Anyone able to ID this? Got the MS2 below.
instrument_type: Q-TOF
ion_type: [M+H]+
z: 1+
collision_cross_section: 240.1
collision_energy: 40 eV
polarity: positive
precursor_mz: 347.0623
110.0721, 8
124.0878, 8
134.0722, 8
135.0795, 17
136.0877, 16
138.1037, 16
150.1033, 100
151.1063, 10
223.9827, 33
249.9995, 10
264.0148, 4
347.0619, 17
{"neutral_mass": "346.0542", "precursor_ion": "C14H16BrN6+", "fragments": "223.9827 C8H7BrN3+; 150.1033 C8H12N3+; 138.1037 C7H12N3+; 136.0877 C7H10N3+; 135.0795 C7H9N3+", "formula": "C14H15BrN6", "rdbe": "10", "groups": "nitrile, pyridine, piperidine, aryl bromide", "smiles": "Cn1cnnc1C1CCCN(c2ncc(Br)cc2C#N)C1"}
